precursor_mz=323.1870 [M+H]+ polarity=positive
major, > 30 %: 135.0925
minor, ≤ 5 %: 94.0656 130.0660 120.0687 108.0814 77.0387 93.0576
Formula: C19H22N4O
Fragments: 135.0925 C8H11N2+, 94.0656 C6H8N+
Smiles: Cn1ncc2c1CCCC2NC(=O)CCc1c[nH]c2ccccc12
Name: 3-(1H-indol-3-yl)-N-(1-methyl-4,5,6,7-tetrahydro-1H-indazol-4-yl)propanamide
Instrument: Bruker timsTOF Pro 2
Collision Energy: 40 eV
Ccs: 167.9
